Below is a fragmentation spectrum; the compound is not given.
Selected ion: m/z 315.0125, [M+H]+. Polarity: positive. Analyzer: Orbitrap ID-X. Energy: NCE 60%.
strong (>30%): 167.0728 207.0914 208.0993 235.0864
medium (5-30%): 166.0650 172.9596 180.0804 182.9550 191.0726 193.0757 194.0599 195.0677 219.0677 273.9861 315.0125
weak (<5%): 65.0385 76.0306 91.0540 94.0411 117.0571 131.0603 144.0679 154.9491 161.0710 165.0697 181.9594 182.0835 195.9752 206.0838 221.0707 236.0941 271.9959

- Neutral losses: BrH (hydrogen bromide) to 235.0864
- Formula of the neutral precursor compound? C15H11BrN2O
- Annotated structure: Cc1nn(-c2ccc(Br)cc2)c2c(=O)ccccc12
